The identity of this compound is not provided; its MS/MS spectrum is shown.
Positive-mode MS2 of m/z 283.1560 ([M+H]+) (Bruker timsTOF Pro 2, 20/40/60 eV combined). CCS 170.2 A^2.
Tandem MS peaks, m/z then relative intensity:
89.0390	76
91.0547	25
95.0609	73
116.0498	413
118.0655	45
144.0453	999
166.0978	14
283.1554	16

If [M+H]+ is correct, the neutral compound is 283.1560 - 1.0073 = 282.1487 Da.
Candidates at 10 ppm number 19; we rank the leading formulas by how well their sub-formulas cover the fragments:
C13H19FN4O2 -1.7 ppm, 100%
C16H18N4O +2.3 ppm, 100%
C8H20ClFN8 +1.3 ppm, 62%
C8H22N6O3S +4.7 ppm, 61%
C9H15FN10 +7.8 ppm, 39%
Parsimony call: C16H18N4O (+2.3 ppm, RDBE 10) beats C13H19FN4O2, which covers the fragments equally but needs more heteroatom kinds.
Sub-formulas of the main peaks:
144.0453 C9H6NO+, loss of C7H13N3
118.0655 C8H8N+, loss of C8H11N3O
116.0498 C8H6N+, loss of C8H13N3O
95.0609 C5H7N2+, loss of C11H12N2O
In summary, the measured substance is Cn1cc(CCCNC(=O)c2ccc3cc[nH]c3c2)cn1, of composition C16H18N4O.
